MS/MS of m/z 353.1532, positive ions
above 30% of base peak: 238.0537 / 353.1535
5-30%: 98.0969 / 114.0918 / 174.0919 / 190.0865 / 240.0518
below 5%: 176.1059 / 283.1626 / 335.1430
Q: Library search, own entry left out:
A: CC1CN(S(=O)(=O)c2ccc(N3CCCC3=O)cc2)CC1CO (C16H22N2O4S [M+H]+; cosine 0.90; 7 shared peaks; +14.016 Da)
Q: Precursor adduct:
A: [M+H]+
Q: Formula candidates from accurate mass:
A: C17H24N2O4S (+0.7 ppm), C20H21ClN4 (+1.3 ppm), C12H25ClN6O2S (+3.1 ppm), C9H20F4N6O4 (-6.5 ppm); 68 CHNOPSFCl formulas within 10 ppm
Q: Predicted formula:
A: C17H24N2O4S
Q: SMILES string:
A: c1(N2CCCC2=O)ccc(S(=O)(=O)N2CC(C)C(CO)C2)c(C)c1
Q: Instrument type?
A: Bruker timsTOF Pro 2
Q: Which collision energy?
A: 20 eV
Q: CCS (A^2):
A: 183.2
